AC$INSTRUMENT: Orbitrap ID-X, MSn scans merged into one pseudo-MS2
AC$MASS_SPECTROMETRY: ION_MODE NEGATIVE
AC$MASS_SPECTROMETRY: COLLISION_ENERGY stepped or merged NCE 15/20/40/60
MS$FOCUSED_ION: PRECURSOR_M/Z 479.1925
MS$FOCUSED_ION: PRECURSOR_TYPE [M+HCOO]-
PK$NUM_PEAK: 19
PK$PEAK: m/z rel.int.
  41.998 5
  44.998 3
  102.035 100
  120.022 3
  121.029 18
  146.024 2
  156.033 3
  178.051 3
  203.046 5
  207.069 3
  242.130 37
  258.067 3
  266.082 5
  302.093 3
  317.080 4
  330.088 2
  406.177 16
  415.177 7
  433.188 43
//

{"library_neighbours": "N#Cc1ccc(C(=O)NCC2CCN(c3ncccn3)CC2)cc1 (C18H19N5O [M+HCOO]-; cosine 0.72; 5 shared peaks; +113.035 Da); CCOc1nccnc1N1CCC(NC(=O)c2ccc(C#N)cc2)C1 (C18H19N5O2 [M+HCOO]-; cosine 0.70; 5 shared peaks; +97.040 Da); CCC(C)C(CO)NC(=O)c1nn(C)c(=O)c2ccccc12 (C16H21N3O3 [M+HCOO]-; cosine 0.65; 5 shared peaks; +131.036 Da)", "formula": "C24H26N4O4", "fragments": "433.188 C24H25N4O4-; 406.177 C23H24N3O4-; 242.130 C14H16N3O-; 121.029 C7H5O2-; 102.035 C7H4N-", "smiles": "COC(=O)c1ccc(C(=O)NCc2nn(CCN3CCCC3)c(=O)c3ccccc23)cc1"}
